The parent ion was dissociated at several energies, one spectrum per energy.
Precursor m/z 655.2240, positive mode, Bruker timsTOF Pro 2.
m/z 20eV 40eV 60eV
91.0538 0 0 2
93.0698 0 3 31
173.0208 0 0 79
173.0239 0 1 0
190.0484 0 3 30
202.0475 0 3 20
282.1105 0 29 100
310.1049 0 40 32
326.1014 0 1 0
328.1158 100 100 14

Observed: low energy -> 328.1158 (C16H17F3NO3+) base peak; high energy -> 282.1105 (C15H15F3NO+) base peak.
Adduct: [2M+H]+
Fragments: 328.1158 C16H17F3NO3+, 310.1049 C16H15F3NO2+, 282.1105 C15H15F3NO+, 202.0475 C9H7F3NO+, 173.0208 C8H4F3O+, 93.0698 C7H9+
Formula: C16H16F3NO3
Smiles: O=C(O)C1CC2CCC1N(C(=O)c1ccc(C(F)F)cc1F)C2
